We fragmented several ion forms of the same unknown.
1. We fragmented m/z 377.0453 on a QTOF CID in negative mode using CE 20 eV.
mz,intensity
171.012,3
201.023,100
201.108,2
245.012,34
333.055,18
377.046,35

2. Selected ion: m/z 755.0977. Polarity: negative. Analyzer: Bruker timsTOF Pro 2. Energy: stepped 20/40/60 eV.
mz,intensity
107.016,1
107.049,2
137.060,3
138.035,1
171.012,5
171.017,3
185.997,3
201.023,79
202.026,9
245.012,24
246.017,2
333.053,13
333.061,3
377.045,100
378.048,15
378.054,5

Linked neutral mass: 378.0526 from 377.0453 as [M-H]-; 378.0525 from 755.0977 as [2M-H]-
Formula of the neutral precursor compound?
C16H14N2O7S
Key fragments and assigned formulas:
from the [2M-H]- precursor, 377.045 C16H13N2O7S-, 245.012 C9H9O6S-, 201.023 C8H9O4S-, 171.012 C7H7O3S-
Structure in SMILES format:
COc1cc(S(=O)(=O)Nc2cc(C#N)ccc2O)cc(C(=O)O)c1OC
